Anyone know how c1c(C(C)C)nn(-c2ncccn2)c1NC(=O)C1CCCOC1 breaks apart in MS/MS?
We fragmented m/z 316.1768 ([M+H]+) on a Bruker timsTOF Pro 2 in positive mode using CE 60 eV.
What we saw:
# mid (5-30%)
95.0484 [C6H7O+], 96.0562, 108.0566
# high (above 30% of base peak)
79.0294 [C4H3N2+], 145.0523 [C7H5N4+], 162.0782 [C7H8N5+], 188.0939 [C9H10N5+], 204.1250 [C10H14N5+]
Collision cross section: 174.7
